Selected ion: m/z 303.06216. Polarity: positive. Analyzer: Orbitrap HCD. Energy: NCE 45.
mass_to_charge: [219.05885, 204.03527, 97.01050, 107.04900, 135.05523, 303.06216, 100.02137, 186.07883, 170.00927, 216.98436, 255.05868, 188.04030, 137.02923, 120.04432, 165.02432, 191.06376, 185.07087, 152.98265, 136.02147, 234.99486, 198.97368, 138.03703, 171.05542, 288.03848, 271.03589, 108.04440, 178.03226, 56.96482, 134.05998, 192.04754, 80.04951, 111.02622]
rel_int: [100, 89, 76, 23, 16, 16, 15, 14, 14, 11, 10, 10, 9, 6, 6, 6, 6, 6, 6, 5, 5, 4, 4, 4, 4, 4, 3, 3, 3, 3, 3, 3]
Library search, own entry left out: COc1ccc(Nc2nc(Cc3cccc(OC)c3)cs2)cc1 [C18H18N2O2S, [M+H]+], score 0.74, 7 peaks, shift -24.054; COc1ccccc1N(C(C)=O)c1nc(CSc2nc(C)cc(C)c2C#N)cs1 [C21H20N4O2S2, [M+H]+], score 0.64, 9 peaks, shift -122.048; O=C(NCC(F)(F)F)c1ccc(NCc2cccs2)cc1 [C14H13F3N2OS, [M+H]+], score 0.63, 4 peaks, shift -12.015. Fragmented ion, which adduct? [M+H]+. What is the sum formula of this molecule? C15H14N2OS2. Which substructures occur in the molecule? methoxy, aniline nitrogen, benzene ring, thiophene, thiazole. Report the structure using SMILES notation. COc1ccccc1Nc1nc(Cc2ccsc2)cs1.
